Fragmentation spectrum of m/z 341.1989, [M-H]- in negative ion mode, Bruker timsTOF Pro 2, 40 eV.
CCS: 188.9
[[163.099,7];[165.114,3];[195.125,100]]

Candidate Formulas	C16H27FN4O3 (-1.6 ppm), C19H26N4O2 (+1.8 ppm), C9H24F2N10O2 (+2.9 ppm); 33 CHNOPSFCl formulas within 10 ppm
Formula	C19H26N4O2
Precursor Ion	C19H25N4O2-
Rdbe	9
Groups	amide; methoxy; benzene ring; piperidine
Smiles	COCc1n[nH]c(C2CCCCN2C(=O)Cc2cc(C)ccc2C)n1
